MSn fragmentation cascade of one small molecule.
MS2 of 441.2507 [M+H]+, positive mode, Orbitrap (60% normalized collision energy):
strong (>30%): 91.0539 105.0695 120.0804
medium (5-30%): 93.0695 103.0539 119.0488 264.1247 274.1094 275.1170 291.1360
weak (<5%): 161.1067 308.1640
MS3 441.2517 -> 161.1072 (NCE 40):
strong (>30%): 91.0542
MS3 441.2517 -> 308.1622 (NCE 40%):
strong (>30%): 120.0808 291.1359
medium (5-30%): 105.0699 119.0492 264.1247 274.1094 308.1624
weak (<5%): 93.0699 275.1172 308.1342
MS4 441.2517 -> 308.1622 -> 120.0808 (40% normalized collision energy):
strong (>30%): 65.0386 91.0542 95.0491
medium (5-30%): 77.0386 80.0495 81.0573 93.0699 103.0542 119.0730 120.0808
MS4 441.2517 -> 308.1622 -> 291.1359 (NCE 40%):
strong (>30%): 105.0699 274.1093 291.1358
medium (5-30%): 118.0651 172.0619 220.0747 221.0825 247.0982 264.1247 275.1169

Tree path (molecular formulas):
C25H29N8+ -(C15H16N6)-> C10H13N2+
C25H29N8+ -(C9H11N)-> C16H18N7+ -(C8H8N6)-> C8H10N+
C25H29N8+ -(C9H11N)-> C16H18N7+ -(H3N)-> C16H15N6+
{"formula": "C25H28N8", "smiles": "NCc1cccc(CNc2ncnc3c(N4CCN(Cc5ccccc5)CC4)ncnc23)c1"}
